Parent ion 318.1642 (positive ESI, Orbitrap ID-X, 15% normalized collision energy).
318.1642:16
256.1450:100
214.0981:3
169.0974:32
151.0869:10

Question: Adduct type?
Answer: [M+H]+
Question: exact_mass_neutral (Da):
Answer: 317.1562
Question: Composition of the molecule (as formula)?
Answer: C17H23N3OS
Question: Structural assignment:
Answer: CCSCc1cccc(NC(=O)c2cc(C(C)C)n(C)n2)c1
